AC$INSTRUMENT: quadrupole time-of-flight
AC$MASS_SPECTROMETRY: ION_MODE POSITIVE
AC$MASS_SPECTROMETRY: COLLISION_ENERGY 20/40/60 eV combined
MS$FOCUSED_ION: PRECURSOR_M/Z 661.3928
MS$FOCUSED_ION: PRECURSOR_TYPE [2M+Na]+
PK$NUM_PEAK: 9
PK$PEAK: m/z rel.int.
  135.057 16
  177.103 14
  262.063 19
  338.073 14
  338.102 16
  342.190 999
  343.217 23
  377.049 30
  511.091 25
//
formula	C16H25N5O2
smiles	CC(CNC(=O)N1CC(=O)NC2CCCCC21)Cn1cccn1
